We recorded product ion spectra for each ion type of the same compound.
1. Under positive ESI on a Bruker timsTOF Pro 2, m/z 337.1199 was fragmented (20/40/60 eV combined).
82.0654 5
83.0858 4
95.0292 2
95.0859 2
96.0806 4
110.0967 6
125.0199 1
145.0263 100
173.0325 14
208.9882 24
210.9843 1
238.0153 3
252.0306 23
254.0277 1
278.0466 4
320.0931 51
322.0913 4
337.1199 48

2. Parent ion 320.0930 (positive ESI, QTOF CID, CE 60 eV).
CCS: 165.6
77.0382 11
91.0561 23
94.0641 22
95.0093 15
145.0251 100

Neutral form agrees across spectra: 336.1126 from 337.1199 as [M+H]+, 336.1123 from 320.0930 as [M+H-NH3]+.
Question: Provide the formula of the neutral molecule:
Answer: C14H19F3N2O2S
Question: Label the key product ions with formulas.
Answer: from the [M+H-NH3]+ precursor, 145.0251 C7H4F3+, 94.0641 C6H8N+, 77.0382 C6H5+
Question: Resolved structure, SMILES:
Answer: CC(N)C1CCCN(S(=O)(=O)c2ccc(C(F)(F)F)cc2)C1
